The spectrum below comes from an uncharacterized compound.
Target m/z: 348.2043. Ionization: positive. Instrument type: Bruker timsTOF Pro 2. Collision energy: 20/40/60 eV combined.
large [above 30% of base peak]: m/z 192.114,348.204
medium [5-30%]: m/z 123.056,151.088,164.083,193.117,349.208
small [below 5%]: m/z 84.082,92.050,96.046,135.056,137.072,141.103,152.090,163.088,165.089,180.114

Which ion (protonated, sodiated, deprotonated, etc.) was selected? [M+H]+. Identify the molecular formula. C17H25N5O3. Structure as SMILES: C1CCC(NC(=O)CN2CCc3ncnc(OCC)c3C2)C(=O)NC1.
